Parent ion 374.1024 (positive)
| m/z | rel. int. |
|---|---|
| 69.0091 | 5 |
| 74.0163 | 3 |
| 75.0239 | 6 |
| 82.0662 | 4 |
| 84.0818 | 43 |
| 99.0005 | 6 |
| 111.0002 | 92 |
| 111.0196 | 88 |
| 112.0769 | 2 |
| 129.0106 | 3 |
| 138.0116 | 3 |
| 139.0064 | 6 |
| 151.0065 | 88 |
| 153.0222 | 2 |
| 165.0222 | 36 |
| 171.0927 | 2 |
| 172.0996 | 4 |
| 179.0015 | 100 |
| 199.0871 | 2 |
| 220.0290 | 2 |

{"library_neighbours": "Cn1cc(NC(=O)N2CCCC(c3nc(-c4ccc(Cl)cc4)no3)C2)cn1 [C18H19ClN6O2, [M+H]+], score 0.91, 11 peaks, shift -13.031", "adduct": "[M+H]+", "neutral_mass": "373.0942", "candidate_formulas": "C20H17F2NO2S (+0.9 ppm), C17H18F3NO3S (-2.2 ppm), C17H16ClN5O3 (+2.6 ppm), C11H20F5NO5S (-8.3 ppm), C18H19N3O2S2 (+8.7 ppm); 121 CHNOPSFCl formulas within 10 ppm", "formula": "C17H16ClN5O3", "diagnostic_ions": "84.0818 = tetrahydropyridinium (piperidine type)", "groups": "urea; benzene ring; piperidine; aryl chloride", "smiles": "Clc1ccc(-c2noc(C3CCCN(C(=O)Nc4ccon4)C3)n2)cc1", "instrument": "Bruker timsTOF Pro 2", "collision_energy": "60 eV", "ccs": "180.4"}
